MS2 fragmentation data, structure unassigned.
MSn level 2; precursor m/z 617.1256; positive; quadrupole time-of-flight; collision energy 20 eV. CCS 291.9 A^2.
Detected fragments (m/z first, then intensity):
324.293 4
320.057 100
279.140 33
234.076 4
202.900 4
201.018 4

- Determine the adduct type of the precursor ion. [2M+Na]+
- Exact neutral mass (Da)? 297.0684
- Precursor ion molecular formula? C28H22N10NaO2S2+
- Identify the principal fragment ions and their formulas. 201.018 C10H2N4Na+
- Give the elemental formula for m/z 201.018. C10H2N4Na+
- Proposed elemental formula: C14H11N5OS
- Degree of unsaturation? 12
- What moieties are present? amide; nitrile; benzene ring; imidazole; thiazole
- In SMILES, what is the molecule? CCn1c(NC(=O)c2cscn2)nc2cc(C#N)ccc21
